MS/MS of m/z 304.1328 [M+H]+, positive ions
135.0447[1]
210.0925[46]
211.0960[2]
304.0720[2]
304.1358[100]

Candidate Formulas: C20H17NO2 (-1.3 ppm), C10H23F2N3OS2 (+1.5 ppm), C13H14FN7O (+3.8 ppm), C14H23Cl2N3 (-4.6 ppm); 19 CHNOPSFCl formulas within 5 ppm
Formula: C20H17NO2
Groups: methoxy, benzene ring
Smiles: COc1ccc(C(=Nc2ccccc2)Oc2ccccc2)cc1
Name: phenyl 4-methoxy-N-phenylbenzenecarboximidoate
Instrument: Orbitrap ID-X
Collision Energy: NCE 20
